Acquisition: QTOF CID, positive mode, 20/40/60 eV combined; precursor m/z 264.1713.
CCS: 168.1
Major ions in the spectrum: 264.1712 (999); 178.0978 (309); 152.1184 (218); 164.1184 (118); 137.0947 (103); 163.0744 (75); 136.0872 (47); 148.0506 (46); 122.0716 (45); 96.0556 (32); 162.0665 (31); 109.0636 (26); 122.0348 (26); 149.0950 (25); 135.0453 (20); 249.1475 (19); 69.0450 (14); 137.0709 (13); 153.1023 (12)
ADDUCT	[M+H]+
FRAGMENTS	178.0978 C9H12N3O+, 164.1184 C9H14N3+, 152.1184 C8H14N3+
FORMULA	C14H21N3O2
RDBE	6
GROUPS	amide, pyrimidine
SMILES	CC(C)(C)c1ncc(NC(=O)C2CCCOC2)cn1
